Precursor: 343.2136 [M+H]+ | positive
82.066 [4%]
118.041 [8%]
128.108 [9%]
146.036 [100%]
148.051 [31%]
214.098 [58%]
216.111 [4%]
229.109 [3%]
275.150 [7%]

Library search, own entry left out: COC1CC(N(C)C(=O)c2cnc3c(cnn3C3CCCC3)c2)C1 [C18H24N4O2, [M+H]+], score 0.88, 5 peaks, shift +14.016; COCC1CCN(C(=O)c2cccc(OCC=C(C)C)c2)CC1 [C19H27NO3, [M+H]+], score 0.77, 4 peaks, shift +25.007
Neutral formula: C19H26N4O2
Determine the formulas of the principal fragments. 214.098 C12H12N3O+; 148.051 C7H6N3O+; 146.036 C7H4N3O+; 128.108 C7H14NO+; 118.041 C6H4N3+
SMILES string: CCOC1CCCN(C(=O)c2cnc3c(cnn3C3CCCC3)c2)C1
MS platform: Bruker timsTOF Pro 2
Energy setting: 40 eV
Collision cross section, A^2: 189.0
